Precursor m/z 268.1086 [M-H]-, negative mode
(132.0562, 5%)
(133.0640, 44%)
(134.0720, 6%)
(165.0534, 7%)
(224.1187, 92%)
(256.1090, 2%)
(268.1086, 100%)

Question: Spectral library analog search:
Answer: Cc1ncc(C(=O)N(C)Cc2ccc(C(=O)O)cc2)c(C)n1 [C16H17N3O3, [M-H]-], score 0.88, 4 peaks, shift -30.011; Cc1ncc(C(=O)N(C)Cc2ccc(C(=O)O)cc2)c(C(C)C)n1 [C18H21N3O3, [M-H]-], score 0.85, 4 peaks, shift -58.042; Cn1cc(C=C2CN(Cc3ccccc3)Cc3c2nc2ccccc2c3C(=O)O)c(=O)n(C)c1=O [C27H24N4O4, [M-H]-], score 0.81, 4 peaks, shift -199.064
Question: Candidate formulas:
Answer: C10H16ClN7 (+1.1 ppm), C15H15N3O2 (-2.0 ppm), C8H12FN9O (+3.7 ppm); 8 CHNOPSFCl formulas within 5 ppm
Question: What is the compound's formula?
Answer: C15H15N3O2
Question: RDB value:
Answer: 10
Question: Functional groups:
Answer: carboxylic acid; benzene ring; pyrimidine
Question: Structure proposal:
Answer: O=C(O)c1cccc(CNc2ncnc3c2CCC3)c1
Question: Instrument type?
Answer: Orbitrap ID-X
Question: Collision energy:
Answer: NCE 20%
